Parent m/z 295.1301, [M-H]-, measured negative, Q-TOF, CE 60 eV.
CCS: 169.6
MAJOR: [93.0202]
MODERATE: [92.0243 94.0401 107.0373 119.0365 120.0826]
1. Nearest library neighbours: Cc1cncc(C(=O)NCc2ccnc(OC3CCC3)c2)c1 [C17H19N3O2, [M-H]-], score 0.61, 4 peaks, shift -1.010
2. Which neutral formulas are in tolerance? C15H16N6O (-4.0 ppm), C8H21N6O4P (+4.0 ppm), C12H25O6P (-5.1 ppm), C14H23ClF2O2 (+6.5 ppm); 28 CHNOPSFCl formulas within 10 ppm
3. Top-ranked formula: C15H16N6O
4. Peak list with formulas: 120.0826 C8H10N-; 119.0365 C5H3N4-
5. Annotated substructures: amide; benzene ring
6. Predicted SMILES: CCc1ccccc1NC(=O)CNc1nccn2cnnc12
